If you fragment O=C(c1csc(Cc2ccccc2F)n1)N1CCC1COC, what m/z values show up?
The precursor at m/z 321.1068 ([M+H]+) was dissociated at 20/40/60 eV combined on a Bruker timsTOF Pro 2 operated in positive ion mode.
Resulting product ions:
strong (>30%): 220.0236 [C11H7FNOS+]
medium (5-30%): 109.0455 [C7H6F+] 152.0099 192.0284 [C10H7FNS+] 249.0499 [C12H10FN2OS+] 289.0810 [C15H14FN2OS+] 321.1077 [C16H18FN2O2S+]
weak (<5%): 141.0176 238.0341
CCS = 172.0
